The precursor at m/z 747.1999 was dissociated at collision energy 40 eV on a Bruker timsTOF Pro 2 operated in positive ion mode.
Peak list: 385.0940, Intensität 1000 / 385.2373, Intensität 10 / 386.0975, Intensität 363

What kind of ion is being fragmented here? [2M+Na]+. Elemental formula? C16H18N4O4S. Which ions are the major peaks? 385.0940 C16H18N4NaO4S+.
